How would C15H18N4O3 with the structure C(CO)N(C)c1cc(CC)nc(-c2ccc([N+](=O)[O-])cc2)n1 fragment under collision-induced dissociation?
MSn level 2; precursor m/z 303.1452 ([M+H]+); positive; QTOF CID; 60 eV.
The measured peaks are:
257.1531:20 226.1344:17 225.1268:8 213.1250:12 211.1109:100 210.1037:23 198.1077:15 197.1036:13 183.0922:58 182.0849:19 171.0926:15 168.0689:39 157.0774:9 128.0504:8 104.0503:34 103.0425:7 98.0612:10
